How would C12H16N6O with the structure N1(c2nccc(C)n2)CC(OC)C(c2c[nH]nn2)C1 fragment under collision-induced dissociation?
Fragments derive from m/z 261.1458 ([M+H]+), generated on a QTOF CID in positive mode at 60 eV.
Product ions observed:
high, 30-100% | 160.0875, 134.0719, 93.0458, 80.0507
mid, 5-30% | 145.0774, 122.0731, 119.0615, 117.0451, 107.0618, 92.0505, 90.0336, 68.0497, 67.0407, 66.0338, 65.0384
